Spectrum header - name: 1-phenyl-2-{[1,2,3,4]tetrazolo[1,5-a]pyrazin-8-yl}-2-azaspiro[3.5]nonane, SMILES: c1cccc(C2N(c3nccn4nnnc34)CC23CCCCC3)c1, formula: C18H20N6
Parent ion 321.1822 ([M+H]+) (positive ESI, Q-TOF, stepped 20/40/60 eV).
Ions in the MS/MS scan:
Large (above 30% of base peak) | 121.0514
Medium (5-30%) | 67.0294	81.0702	91.0546	94.0403	104.0624	149.0576	172.1252	197.0827
Small (below 5%) | 79.0548	115.0546	117.0702	128.0623	129.0703	141.0701	143.0858	147.0672	293.1767	321.1829
